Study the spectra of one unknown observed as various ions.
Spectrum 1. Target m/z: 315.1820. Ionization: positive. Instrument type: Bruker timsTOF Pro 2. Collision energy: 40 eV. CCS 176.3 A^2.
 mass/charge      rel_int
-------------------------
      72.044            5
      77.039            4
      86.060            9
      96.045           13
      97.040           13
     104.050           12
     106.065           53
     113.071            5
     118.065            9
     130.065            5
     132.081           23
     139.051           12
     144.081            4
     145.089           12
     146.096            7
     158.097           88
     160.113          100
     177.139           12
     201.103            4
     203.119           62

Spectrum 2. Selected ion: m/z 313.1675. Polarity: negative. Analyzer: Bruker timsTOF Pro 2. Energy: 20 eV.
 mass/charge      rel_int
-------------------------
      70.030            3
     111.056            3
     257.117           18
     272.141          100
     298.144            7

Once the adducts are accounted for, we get 314.1747 from 315.1820 as [M+H]+, 314.1748 from 313.1675 as [M-H]-.
Top-ranked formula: C17H22N4O2
Fragment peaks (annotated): from the [M-H]- precursor, 298.144 C16H18N4O2-; 272.141 C15H18N3O2-; 257.117 C14H15N3O2-; 111.056 C5H7N2O-
Assigned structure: Cc1noc(C)c1NC(=O)NCC1CCN(c2ccccc2)C1
Putative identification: 3-(3,5-dimethyl-1,2-oxazol-4-yl)-1-[(1-phenylpyrrolidin-3-yl)methyl]urea
